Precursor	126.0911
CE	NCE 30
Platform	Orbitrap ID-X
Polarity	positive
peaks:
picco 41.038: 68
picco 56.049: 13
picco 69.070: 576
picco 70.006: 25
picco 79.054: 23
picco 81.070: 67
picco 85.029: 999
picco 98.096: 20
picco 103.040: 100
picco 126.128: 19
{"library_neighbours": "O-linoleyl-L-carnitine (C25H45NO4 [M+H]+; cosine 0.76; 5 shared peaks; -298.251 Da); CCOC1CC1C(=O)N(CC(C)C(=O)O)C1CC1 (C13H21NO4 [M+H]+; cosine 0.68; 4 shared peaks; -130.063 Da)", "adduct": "[M+H-H2O]+", "neutral_mass": "143.0946", "candidate_formulas": "C7H13NO2 (-1.7 ppm)", "formula": "C7H13NO2", "groups": "carboxylic acid, primary amine", "smiles": "NCC1(C(=O)O)CCCC1"}
